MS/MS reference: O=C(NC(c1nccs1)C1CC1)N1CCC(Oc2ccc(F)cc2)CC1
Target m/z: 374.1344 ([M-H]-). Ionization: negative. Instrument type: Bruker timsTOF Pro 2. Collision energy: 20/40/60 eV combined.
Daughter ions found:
"mass","Height","Ion"
"83.991","39","C3H2NS-"
"91.019","2","C6H3O-"
"111.025","76","C6H4FO-"
"179.028","16","C8H7N2OS-"
"374.134","100","C19H21FN3O2S-"
CCS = 195.0
